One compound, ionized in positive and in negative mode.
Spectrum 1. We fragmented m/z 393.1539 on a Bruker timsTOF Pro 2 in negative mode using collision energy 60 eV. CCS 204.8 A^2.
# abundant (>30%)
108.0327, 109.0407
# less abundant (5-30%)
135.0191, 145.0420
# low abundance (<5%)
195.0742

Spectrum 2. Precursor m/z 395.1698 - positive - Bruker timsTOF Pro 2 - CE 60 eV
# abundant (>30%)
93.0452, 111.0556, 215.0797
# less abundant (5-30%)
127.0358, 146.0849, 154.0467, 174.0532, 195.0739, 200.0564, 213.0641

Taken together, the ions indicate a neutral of 394.1612 from 393.1539 as [M-H]-, 394.1625 from 395.1698 as [M+H]+.
Give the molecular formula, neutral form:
C19H21F3N4O2
Annotate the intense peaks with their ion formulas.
from the [M+H]+ precursor, 215.0797 C10H10F3N2+; 200.0564 C9H7F3N2+; 174.0532 C8H7F3N+; 111.0556 C5H7N2O+; 93.0452 C5H5N2+
Enter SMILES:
Cc1nc2c(c(C(F)(F)F)n1)CC(C(=O)Nc1cccnc1OC(C)C)CC2
